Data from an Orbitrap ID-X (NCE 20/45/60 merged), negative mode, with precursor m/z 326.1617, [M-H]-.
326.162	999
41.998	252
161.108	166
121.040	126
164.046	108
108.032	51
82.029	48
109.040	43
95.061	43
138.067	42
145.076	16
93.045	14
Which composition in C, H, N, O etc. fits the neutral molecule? C17H21N5O2. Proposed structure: Cn1nccc1C12CCC(C1)C2C(=O)NCCc1cnc(=O)[nH]c1.
